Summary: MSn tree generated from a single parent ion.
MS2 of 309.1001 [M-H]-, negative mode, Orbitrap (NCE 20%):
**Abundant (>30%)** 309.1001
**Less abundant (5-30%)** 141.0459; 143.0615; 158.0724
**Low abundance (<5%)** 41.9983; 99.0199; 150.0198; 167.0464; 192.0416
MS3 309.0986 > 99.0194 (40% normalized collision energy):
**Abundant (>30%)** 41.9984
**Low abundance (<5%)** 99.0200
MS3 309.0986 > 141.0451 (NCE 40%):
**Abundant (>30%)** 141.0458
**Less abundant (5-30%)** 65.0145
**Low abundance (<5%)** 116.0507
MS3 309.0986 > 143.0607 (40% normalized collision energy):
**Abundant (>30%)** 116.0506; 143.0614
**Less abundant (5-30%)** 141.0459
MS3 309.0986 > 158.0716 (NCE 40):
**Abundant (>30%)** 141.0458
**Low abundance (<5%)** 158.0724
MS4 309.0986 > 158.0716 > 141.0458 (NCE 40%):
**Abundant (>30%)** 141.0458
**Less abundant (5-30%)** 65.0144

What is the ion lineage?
C16H13N4O3- -(C13H10N2O)-> C3H3N2O2-
C16H13N4O3- -(C7H8N2O3)-> C9H5N2-
C16H13N4O3- -(C7H6N2O3)-> C9H7N2-
C16H13N4O3- -(C7H5NO3)-> C9H8N3- -(H3N)-> C9H5N2-
Which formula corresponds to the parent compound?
C16H14N4O3
Predicted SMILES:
O=C(CNC(=O)c1ccco1)NN=Cc1c[nH]c2ccccc12
